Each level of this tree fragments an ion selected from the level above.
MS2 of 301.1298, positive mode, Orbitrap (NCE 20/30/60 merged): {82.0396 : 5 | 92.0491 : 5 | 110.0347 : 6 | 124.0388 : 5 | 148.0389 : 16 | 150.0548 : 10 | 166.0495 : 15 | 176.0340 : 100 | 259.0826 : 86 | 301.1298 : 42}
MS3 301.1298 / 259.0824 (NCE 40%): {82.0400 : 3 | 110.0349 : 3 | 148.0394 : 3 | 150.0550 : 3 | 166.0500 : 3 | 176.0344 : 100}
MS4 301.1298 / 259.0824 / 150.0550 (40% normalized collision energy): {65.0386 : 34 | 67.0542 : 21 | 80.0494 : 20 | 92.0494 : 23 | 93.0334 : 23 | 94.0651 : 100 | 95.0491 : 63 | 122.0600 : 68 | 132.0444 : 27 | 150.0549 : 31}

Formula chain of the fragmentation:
C15H17N4O3+, minus C3H6 gives C12H11N4O3+, minus C4H3N3O gives C8H8NO2+
ADDUCT: [M+H]+
FORMULA: C15H16N4O3
SMILES: CC(C)n1cc(NC(=O)c2ccc3c(c2)NC(=O)CO3)cn1
